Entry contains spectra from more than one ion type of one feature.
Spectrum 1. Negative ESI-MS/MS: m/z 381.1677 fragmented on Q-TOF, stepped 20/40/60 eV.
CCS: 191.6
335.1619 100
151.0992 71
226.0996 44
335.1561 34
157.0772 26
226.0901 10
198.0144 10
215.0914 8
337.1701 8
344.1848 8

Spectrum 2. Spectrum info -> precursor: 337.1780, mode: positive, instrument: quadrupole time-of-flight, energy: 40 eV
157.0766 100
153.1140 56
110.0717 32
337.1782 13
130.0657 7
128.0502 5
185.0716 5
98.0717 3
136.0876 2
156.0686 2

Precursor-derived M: 336.1695 from 381.1677 as [M+HCOO]-, 336.1707 from 337.1780 as [M+H]+.
formula: C18H20N6O
fragments: from the [M+H]+ precursor, 185.0716 C11H9N2O+, 157.0766 C10H9N2+, 153.1140 C7H13N4+, 128.0502 C9H6N+, 110.0717 C5H8N3+
smiles: CCc1nnc2n1CCN(C(=O)Cc1cnn(-c3ccccc3)c1)C2
